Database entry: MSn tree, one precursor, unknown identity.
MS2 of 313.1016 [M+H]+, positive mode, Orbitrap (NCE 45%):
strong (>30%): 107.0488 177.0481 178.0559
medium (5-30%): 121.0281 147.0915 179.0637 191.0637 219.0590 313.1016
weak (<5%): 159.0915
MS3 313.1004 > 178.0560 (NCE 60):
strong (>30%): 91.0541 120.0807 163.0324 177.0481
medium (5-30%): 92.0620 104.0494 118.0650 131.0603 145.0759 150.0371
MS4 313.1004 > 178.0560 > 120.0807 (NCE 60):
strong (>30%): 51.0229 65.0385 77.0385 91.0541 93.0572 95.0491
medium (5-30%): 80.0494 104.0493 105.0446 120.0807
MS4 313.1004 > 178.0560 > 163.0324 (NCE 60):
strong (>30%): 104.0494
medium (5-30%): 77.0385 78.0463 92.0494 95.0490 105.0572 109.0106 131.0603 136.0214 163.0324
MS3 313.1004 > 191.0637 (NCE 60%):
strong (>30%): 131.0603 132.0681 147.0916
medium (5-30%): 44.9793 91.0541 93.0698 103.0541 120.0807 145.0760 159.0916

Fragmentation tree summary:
C17H17N2O2S+ -(C8H7O2)-> C9H10N2S+ -(CH3)-> C8H7N2S+
C17H17N2O2S+ -(C7H6O2)-> C10H11N2S+
1. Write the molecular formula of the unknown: C17H16N2O2S
2. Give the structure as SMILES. Cc1cc2nc(SCC(=O)c3ccc(O)cc3)[nH]c2cc1C
